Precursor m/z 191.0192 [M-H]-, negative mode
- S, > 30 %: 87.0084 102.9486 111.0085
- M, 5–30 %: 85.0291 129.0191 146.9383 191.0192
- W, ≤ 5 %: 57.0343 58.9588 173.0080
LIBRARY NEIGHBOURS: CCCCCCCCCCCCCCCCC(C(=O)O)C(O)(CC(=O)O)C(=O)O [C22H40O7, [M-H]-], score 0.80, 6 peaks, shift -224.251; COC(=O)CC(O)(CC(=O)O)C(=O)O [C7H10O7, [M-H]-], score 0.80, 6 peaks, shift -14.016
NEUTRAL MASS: 192.0270
FORMULA: C6H8O7
NP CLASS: Fatty acids / Fatty Acids and Conjugates
SMILES: O=C(O)CC(O)(CC(=O)O)C(=O)O
NAME: citric acid
REPORTED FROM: Caenorhabditis elegans, Aronia melanocarpa, Vaccinium macrocarpon and 17 more
INSTRUMENT: Orbitrap ID-X
COLLISION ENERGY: NCE 20%
